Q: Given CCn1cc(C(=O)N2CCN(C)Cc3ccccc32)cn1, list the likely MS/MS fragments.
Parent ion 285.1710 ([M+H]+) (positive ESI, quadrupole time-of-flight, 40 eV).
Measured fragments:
123.0560 100 C6H7N2O+
95.0244 77 C4H3N2O+
180.1134 5 C9H14N3O+
132.0821 3 C9H10N+
132.0446 2 C8H6NO+
